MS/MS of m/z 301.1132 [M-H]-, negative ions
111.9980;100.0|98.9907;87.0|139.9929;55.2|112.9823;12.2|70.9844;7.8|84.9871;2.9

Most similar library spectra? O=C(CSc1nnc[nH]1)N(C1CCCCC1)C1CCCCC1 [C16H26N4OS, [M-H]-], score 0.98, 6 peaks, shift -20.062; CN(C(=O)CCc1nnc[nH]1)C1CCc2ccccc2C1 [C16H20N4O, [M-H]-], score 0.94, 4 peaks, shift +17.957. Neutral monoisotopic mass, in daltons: 302.1201. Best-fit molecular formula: C15H18N4OS. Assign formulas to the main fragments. 139.9929 C4H2N3OS-, 111.9980 C3H2N3S-, 98.9907 C4H3OS-, 70.9844 C2HNS-. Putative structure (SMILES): Cc1ccccc1C1CCN(C(=O)CSc2nnc[nH]2)C1. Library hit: 1-[3-(2-methylphenyl)pyrrolidin-1-yl]-2-(4H-1,2,4-triazol-3-ylsulfanyl)ethan-1-one. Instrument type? Bruker timsTOF Pro 2. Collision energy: 40 eV. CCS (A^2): 171.2.
